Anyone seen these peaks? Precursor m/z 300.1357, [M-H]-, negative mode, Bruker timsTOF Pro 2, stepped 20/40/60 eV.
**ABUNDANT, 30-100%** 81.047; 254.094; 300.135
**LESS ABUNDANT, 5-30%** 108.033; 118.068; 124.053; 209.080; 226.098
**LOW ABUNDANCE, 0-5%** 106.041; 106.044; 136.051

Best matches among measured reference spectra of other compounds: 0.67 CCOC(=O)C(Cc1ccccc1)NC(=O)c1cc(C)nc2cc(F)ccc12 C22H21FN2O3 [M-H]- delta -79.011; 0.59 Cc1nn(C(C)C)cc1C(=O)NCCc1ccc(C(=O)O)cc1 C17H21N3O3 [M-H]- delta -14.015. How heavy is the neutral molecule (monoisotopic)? 301.1426. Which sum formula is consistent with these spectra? C16H19N3O3. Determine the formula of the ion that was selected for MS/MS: C16H18N3O3-. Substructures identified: ester, amide, benzene ring, pyrazole. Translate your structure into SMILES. CCOC(=O)C(Cc1ccccc1)NC(=O)c1cn[nH]c1C.
